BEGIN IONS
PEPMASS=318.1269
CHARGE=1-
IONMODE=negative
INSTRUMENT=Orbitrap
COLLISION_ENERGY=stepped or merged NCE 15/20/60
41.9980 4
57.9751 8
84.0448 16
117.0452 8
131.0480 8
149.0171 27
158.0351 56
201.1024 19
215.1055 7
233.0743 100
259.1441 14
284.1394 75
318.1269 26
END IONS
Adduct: [M-H]-
Neutral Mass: 319.1354
Precursor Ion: C16H20N3O2S-
Fragments: 233.0743 C12H13N2OS-, 149.0171 C7H5N2S-, 117.0452 C7H5N2-, 84.0448 C4H6NO-, 57.9751 CNS-
Diagnostic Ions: 41.9980 = cyanate
Formula: C16H21N3O2S
Groups: amide; aniline nitrogen; benzene ring
Name: N-({4-[(3-methylbutanoyl)amino]phenyl}carbamothioyl)cyclopropanecarboxamide
Smiles: CC(C)CC(=O)Nc1ccc(NC(=S)NC(=O)C2CC2)cc1
